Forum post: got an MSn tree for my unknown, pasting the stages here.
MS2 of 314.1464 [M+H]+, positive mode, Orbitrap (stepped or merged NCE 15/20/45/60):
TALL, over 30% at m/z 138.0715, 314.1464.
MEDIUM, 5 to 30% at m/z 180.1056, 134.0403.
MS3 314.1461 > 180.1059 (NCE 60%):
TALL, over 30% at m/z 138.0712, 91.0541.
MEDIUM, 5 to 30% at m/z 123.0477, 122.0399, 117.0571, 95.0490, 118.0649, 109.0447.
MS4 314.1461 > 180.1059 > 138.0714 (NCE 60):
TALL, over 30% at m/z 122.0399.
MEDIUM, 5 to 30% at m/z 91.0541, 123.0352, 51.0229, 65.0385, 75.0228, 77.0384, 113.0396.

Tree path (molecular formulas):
C18H18F2N3+ -(C8H5FN)-> C10H13FN2+ -(C2H4N)-> C8H9FN+
1. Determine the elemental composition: C18H17F2N3
2. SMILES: N#Cc1ccc(CN2CCN(c3ccccc3F)CC2)c(F)c1
